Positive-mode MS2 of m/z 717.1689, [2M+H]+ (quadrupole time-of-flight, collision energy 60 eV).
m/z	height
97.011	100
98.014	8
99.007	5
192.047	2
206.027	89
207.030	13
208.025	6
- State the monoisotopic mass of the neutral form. 358.0810
- Precursor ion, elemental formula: C36H37N4O4S4+
- Fragment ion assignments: 206.027 C10H8NO2S+, 97.011 C5H5S+
- Annotate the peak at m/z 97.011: C5H5S+
- MolecularFormula: C18H18N2O2S2
- Ring/double-bond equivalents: 11
- Which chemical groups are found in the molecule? amide; lactam; thioether; benzene ring; thiophene
- Suggested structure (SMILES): c1cc(C(=O)N(CC=C)Cc2cccs2)cc2c1SCCC(=O)N2
